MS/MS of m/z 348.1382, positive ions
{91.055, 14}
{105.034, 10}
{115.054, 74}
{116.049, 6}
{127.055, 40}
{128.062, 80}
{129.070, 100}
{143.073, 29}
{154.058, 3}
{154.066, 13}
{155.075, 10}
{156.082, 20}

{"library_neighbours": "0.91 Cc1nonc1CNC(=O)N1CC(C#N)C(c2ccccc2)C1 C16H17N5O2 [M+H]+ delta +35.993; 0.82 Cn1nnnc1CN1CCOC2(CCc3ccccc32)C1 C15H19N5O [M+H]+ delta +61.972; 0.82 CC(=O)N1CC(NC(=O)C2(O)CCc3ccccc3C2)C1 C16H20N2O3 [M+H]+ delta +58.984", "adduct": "[M+H]+", "neutral_mass": "347.1304", "candidate_formulas": "C10H27ClN5O2PS (-0.7 ppm), C17H21N3O3S (+1.6 ppm), C9H26ClN7OS2 (-5.6 ppm), C15H20F3N3OS (+8.7 ppm), C22H21NOS (-10.0 ppm); 72 CHNOPSFCl formulas within 10 ppm", "formula": "C17H21N3O3S", "fragments": "143.073 C10H9N+, 129.070 C10H9+, 128.062 C10H8+, 127.055 C10H7+, 115.054 C9H7+", "diagnostic_ions": "91.055 = benzyl/tropylium", "smiles": "N#CC1CN(C(=O)NCC2CCCS2(=O)=O)CC1c1ccccc1", "instrument": "Bruker timsTOF Pro 2", "collision_energy": "60 eV", "ccs": "185.1"}
